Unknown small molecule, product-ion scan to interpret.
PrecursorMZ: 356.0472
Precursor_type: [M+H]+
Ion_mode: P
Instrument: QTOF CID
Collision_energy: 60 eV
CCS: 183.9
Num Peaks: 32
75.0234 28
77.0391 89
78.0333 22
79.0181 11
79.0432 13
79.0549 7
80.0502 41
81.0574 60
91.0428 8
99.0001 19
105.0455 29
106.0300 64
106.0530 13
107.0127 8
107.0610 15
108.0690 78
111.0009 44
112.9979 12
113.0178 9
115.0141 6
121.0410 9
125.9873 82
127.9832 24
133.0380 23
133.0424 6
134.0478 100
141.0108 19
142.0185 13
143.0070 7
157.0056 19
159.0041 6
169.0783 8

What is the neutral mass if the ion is [M+H]+? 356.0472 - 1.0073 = 355.0399 Da.
Accurate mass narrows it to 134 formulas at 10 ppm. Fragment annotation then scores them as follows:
C9H11F2N5O6S +0.3 ppm, 100%
C12H8ClF2N7O2 +0.9 ppm, 100%
C15H9F4N3OS -0.9 ppm, 100%
C14H14ClN3O4S +1.6 ppm, 97%
C12H13N5O4S2 -2.7 ppm, 100%
Fragment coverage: C14H14ClN3O4S equals C12H13N5O4S2. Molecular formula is C14H14ClN3O4S (+1.6 ppm, RDBE 9).
Taking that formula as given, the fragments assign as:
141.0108 C7H6ClO+, loss of C7H9N3O3S
133.0380 C7H5N2O+, loss of C7H10ClNO3S
108.0690 C6H8N2+, loss of C8H7ClNO4S
107.0610 C6H7N2+, loss of C8H8ClNO4S
106.0530 C6H6N2+, loss of C8H9ClNO4S
105.0455 C6H5N2+, loss of C8H10ClNO4S
99.0001 C5H4Cl+, loss of C9H11N3O4S
77.0391 C6H5+, loss of C8H10ClN3O4S; phenyl
75.0234 C6H3+, loss of C8H12ClN3O4S
Bond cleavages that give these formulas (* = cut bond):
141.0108 *c1ccc(OC)c(Cl)c1
133.0380 *c1cccc(NC(N)=O)c1
108.0690 *Nc1cccc(N*)c1
107.0610 *Nc1cccc(N*)c1
Match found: C14H14ClN3O4S / COc1ccc(S(=O)(=O)Nc2cccc(NC(N)=O)c2)cc1Cl
